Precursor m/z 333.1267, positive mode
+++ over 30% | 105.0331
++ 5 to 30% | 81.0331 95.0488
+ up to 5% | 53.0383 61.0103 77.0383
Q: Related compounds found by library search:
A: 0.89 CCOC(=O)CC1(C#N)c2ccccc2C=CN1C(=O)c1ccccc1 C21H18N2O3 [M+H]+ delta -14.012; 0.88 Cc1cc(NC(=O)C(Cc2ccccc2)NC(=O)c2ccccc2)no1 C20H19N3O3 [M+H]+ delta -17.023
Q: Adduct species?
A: [M+H]+
Q: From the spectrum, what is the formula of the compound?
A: C17H20N2O3S
Q: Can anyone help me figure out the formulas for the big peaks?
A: 105.0331 C7H5O+; 81.0331 C5H5O+
Q: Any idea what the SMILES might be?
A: CSCCC(NC(=O)c1ccccc1)C(=O)NCc1ccco1
Q: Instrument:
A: Orbitrap ID-X
Q: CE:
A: NCE 60%
